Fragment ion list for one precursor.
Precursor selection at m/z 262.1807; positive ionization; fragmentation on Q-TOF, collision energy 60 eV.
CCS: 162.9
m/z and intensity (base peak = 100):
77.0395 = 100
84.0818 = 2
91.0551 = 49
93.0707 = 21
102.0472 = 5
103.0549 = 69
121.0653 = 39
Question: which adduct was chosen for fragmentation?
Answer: [M+H]+
Question: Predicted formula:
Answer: C16H23NO2
Question: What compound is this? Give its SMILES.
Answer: CC(C(=O)N1CCCC(C)C1C)c1cccc(O)c1
